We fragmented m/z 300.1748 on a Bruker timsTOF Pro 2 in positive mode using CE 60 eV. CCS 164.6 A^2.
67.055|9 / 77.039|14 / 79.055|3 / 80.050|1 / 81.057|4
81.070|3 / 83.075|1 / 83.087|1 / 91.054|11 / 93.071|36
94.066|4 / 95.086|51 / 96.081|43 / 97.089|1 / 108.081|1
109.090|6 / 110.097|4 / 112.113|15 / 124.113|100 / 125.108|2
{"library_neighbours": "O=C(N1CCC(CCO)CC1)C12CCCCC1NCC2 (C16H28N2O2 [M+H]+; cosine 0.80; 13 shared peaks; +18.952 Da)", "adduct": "[M+H]+", "formula": "C14H25N3O2S", "fragments": "124.113 C8H14N+, 112.113 C7H14N+, 96.081 C6H10N+, 95.086 C7H11+, 93.071 C7H9+, 91.054 C7H7+, 77.039 C6H5+, 67.055 C5H7+", "smiles": "CN1CCN(S(=O)(=O)CCCC#N)CC12CCCCC2"}
